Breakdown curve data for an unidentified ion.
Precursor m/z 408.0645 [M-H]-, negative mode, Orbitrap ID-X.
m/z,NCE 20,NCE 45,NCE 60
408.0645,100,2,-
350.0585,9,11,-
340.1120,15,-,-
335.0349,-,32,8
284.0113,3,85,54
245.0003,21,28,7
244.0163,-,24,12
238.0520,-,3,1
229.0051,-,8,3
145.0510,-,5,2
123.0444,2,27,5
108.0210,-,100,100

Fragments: 350.0585 C20H13ClNO3-, 284.0113 C15H7ClNO3-, 244.0163 C13H7ClNO2-, 123.0444 C7H7O2-
Formula: C22H16ClNO5
Smiles: COc1ccc(OCC(=O)Nc2ccc3c(=O)c4cccc(Cl)c4oc3c2)cc1
